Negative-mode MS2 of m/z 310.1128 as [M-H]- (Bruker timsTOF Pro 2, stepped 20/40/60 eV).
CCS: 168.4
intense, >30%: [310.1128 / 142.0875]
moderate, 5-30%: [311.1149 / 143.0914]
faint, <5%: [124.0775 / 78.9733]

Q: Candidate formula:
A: C15H21NO4S
Q: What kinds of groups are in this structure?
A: carboxylic acid, sulfonamide, benzene ring
Q: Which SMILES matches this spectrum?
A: Cc1cccc(CS(=O)(=O)NC2CCC(C(=O)O)CC2)c1
